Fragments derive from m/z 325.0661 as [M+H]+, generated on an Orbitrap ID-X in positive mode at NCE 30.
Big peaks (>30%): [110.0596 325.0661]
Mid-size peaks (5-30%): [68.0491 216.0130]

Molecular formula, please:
C13H17BrN4O
Which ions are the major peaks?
216.0130 C7H11BrN3+; 110.0596 C6H8NO+; 68.0491 C4H6N+
Structure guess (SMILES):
c1c(Br)cnn1CC1CN(Cc2c(C)noc2C)C1
